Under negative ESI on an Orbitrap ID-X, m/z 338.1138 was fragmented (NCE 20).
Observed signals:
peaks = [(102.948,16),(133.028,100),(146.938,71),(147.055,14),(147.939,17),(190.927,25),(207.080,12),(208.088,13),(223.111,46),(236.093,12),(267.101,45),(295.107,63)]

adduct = [M-H]-
formula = C18H17N3O4
fragments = 295.107 C17H15N2O3-; 147.055 C8H7N2O-
groups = lactone; methoxy; urea; benzene ring
smiles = COc1ccc(C(CC2OC(=O)c3ccccc32)=NNC(N)=O)cc1
